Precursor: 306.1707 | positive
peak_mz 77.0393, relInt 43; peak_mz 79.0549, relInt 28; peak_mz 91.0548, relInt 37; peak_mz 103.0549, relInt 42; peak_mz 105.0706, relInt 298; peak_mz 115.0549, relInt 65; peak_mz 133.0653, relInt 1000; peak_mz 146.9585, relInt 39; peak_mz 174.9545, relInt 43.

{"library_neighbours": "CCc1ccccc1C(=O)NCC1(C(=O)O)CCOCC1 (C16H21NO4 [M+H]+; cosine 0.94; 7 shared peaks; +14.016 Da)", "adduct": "[M+H]+", "candidate_formulas": "C14H24FNO5 (-1.4 ppm), C17H23NO4 (+2.3 ppm), C12H24ClN5O2 (+5.1 ppm), C17H24ClN3 (-8.0 ppm), C8H22F3N7S (+8.1 ppm); 18 CHNOPSFCl formulas within 10 ppm", "formula": "C17H23NO4", "smiles": "CCc1ccccc1C(=O)N1CCCC(COC)(C(=O)O)C1", "instrument": "Bruker timsTOF Pro 2", "collision_energy": "40 eV", "ccs": "166.2"}
